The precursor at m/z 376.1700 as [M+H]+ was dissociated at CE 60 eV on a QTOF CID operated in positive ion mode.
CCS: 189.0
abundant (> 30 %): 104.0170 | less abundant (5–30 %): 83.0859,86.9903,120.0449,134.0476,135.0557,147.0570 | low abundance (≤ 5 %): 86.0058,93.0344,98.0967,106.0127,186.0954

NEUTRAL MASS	375.1617
PRECURSOR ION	C19H26N3O3S+
FRAGMENTS	186.0954 C9H16NOS+, 135.0557 C7H7N2O+, 134.0476 C7H6N2O+, 104.0170 C3H6NOS+, 98.0967 C6H12N+, 86.9903 C3H3OS+, 86.0058 C3H4NS+, 83.0859 C6H11+
FORMULA	C19H25N3O3S
RDBE	9
GROUPS	amide; thioether; benzene ring
SMILES	CCOc1ccccc1-c1noc(CSCC(=O)NC2CCCCC2)n1
